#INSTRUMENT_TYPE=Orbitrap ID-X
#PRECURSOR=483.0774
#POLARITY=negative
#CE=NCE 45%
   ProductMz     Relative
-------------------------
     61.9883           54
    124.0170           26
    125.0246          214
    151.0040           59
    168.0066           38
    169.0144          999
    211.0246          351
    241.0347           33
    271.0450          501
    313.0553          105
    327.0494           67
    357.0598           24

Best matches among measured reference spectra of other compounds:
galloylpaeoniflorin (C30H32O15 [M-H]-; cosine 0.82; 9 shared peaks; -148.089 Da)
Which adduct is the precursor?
[M-H]-
Chemical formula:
C20H20O14
Assign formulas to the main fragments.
313.0553 C13H13O9-; 271.0450 C11H11O8-; 241.0347 C10H9O7-; 211.0246 C9H7O6-; 169.0144 C7H5O5-; 168.0066 C7H4O5-; 151.0040 C7H3O4-; 125.0246 C6H5O3-
Identify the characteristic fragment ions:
169.0144 = gallate
Which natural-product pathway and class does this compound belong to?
Shikimates and Phenylpropanoids / Phenolic acids (C6-C1)
Structure, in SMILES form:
O=C(OCC1OC(OC(=O)c2cc(O)c(O)c(O)c2)C(O)C(O)C1O)c1cc(O)c(O)c(O)c1
Source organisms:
Phyllanthus emblica, Terminalia chebula, Vachellia tortilis, among others
